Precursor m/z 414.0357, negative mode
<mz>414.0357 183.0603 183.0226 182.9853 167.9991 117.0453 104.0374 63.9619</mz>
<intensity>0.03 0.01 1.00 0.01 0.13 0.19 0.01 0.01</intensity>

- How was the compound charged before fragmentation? [M-H]-
- Possible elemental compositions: C11H15F2N5O6S2 (-0.5 ppm), C16H18ClN3O4S2 (+0.6 ppm), C11H18N3O10PS (-5.0 ppm); 128 CHNOPSFCl formulas within 5 ppm
- From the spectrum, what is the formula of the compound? C16H18ClN3O4S2
- What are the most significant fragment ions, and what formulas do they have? 183.0226 C7H7N2O2S-; 117.0453 C7H5N2-
- Translate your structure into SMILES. CN1c2ccccc2N(CCNS(=O)(=O)Cc2ccc(Cl)cc2)S1(=O)=O
- MS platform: Orbitrap ID-X
- CE: stepped or merged NCE 15/20/60
